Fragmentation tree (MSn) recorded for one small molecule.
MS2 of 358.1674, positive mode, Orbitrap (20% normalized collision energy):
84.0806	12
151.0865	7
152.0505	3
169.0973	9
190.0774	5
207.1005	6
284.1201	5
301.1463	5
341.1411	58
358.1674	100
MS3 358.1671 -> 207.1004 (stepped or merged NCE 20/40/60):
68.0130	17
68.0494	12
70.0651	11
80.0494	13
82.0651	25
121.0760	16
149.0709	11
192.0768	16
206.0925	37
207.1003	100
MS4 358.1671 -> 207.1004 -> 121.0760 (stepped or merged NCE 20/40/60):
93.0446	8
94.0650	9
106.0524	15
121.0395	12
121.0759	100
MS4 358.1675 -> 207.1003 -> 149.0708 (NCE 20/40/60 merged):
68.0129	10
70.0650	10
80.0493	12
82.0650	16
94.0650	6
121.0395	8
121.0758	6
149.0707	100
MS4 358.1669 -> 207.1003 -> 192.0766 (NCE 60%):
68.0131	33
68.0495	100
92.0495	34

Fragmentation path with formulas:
C18H21FN5O2+ -(C8H8FN2)-> C10H13N3O2+ -(CH3)-> C9H10N3O2+
adduct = [M+H]+
formula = C18H20FN5O2
smiles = n1(C)c(=O)cc(N2CCCC(N)C2)n(Cc2cc(F)ccc2C#N)c1=O
name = Trelagliptin
